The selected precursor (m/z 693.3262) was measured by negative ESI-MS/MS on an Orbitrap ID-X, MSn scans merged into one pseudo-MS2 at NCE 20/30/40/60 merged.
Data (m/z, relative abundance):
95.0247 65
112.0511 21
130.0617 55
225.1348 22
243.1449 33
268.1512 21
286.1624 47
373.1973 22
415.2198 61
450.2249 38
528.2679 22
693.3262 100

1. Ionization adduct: [M-H]-
2. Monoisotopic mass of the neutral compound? 694.3351
3. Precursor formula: C33H42FN10O6-
4. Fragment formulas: 286.1624 C10H20N7O3-; 130.0617 C4H8N3O2-; 95.0247 C4H3N2O-
5. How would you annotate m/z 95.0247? C4H3N2O-
6. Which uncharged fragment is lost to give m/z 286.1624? C23H22FN3O3
7. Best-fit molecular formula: C33H43FN10O6
8. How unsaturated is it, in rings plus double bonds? 17
9. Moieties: amide; alcohol; primary amine; guanidine; benzene ring; indole; pyrrolidine
10. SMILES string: NC(=O)C(Cc1c[nH]c2ccccc12)NC(=O)CNC(=O)C(CCCN=C(N)N)NC(=O)C1CC(O)CN1C(=O)C(N)Cc1ccc(F)cc1
11. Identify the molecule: Nemifitide
